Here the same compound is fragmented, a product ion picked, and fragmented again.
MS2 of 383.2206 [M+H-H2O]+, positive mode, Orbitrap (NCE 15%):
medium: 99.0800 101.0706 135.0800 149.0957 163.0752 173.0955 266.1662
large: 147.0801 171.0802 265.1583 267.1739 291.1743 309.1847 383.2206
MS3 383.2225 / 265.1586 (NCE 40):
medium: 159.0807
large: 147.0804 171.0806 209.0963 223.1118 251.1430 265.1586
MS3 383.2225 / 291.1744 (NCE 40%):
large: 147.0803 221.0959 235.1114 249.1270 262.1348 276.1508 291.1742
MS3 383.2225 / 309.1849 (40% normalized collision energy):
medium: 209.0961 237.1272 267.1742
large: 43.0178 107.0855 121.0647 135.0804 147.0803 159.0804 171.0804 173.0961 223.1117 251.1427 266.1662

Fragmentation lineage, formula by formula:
C24H31O4+, minus C5H10O3 gives C19H21O+
C24H31O4+, minus C3H8O3 gives C21H23O+
C24H31O4+, minus C3H6O2 gives C21H25O2+
- Which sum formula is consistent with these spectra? C24H32O5
- Class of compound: Pregnane steroids
- Assigned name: deprodone propionate
- Assigned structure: CCC(=O)OC1(C(C)=O)CCC2C3CCC4=CC(=O)C=CC4(C)C3C(O)CC21C
